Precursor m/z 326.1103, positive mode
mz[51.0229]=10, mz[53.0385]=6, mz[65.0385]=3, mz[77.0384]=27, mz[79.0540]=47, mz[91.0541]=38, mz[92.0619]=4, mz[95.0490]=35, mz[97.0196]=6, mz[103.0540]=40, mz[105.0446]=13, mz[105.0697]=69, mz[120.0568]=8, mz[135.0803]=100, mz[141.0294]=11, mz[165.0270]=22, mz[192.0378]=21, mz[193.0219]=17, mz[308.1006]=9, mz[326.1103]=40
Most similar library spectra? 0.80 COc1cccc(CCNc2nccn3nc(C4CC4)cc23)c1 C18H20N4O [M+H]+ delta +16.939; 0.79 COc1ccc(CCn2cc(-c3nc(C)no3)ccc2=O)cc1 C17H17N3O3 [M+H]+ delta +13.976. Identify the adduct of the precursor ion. [M+H]+. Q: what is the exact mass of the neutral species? 325.1038. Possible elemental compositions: C12H18ClF6N (-0.5 ppm), C15H14F3N3O2 (-2.4 ppm), C12H23NO5S2 (+3.9 ppm), C9H19ClF3N3O4 (+4.3 ppm), C15H20ClN3OS (+4.5 ppm); 29 CHNOPSFCl formulas within 5 ppm. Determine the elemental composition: C15H14F3N3O2. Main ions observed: 135.0803 C9H11O+; 105.0697 C8H9+; 103.0540 C8H7+; 91.0541 C7H7+; 79.0540 C6H7+. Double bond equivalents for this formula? 9. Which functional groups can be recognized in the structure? amide; methoxy; benzene ring; pyrimidine; trifluoromethyl. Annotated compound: N-[2-(3-methoxyphenyl)ethyl]-4-(trifluoromethyl)pyrimidine-2-carboxamide. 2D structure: FC(F)(F)c1ccnc(C(=O)NCCc2cccc(OC)c2)n1. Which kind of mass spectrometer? Orbitrap ID-X, MSn scans merged into one pseudo-MS2. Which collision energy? NCE 20/30/40/60 merged.
